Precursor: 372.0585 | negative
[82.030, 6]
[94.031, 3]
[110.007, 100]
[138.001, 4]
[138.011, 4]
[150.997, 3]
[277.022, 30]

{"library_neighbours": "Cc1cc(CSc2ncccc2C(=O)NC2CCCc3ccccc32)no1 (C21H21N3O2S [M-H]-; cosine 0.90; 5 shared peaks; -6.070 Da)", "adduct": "[M-H]-", "formula": "C18H16ClN3O2S", "groups": "amide; thioether; benzene ring; pyridine; aryl chloride", "smiles": "Cc1cc(CSc2ncccc2C(=O)NCc2cccc(Cl)c2)no1", "instrument": "Bruker timsTOF Pro 2", "collision_energy": "40 eV", "ccs": "191.7"}
